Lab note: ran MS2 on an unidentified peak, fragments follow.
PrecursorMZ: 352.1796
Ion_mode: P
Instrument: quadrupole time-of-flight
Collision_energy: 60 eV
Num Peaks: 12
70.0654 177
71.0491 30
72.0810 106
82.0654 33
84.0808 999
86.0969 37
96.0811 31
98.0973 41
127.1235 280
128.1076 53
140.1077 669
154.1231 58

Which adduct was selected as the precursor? [M+H]+. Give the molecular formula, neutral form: C18H26ClN3O2. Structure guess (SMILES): CCCC(=O)N1CCCN(C(C)C(=O)Nc2ccccc2Cl)CC1. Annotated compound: 2-(4-butanoyl-1,4-diazepan-1-yl)-N-(2-chlorophenyl)propanamide.
